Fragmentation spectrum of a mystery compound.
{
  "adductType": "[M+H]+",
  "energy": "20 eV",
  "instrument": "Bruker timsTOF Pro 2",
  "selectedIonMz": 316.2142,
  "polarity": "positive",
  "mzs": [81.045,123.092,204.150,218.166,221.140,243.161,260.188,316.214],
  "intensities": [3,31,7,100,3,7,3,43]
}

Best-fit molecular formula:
C17H25N5O
Any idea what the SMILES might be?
CCc1nnc(C23CCC2CCN3Cc2ccn(C(C)C)n2)o1
